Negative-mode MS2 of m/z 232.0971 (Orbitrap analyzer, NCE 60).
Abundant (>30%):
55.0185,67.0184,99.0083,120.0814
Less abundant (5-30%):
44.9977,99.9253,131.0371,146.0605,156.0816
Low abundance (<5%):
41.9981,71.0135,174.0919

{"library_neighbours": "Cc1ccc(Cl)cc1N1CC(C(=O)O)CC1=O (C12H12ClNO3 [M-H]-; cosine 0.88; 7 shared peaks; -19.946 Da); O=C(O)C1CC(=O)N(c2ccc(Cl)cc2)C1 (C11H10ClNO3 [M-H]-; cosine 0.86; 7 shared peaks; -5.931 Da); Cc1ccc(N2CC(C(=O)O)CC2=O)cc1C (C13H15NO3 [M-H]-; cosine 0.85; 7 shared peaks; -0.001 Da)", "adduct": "[M-H]-", "formula": "C13H15NO3", "fragments": "99.0083 C4H3O3-, 67.0184 C4H3O-, 55.0185 C3H3O-", "diagnostic_ions": "41.9981 = cyanate", "smiles": "CCc1ccccc1N1CC(C(=O)O)CC1=O"}
